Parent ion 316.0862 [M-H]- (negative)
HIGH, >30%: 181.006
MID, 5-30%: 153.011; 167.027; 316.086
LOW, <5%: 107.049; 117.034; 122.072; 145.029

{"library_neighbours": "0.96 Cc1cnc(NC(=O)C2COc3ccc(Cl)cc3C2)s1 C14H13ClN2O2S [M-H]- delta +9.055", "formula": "C16H16ClN3O2", "rdbe": "10", "smiles": "CCc1ncc(NC(=O)C2COc3ccc(Cl)cc3C2)cn1", "instrument": "Bruker timsTOF Pro 2", "collision_energy": "stepped 20/40/60 eV", "ccs": "178.7"}
